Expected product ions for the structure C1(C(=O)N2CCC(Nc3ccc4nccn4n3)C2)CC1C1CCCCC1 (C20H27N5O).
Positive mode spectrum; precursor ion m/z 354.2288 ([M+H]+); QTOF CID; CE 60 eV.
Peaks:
Mid [5–30 %]: 204.1256,202.1098,187.0989,175.0965,173.0833,161.0832,159.0680,134.0614,124.0765,120.0567,108.0569,96.0449,94.0406,91.0547,81.0705 | High [> 30 %]: 135.0673
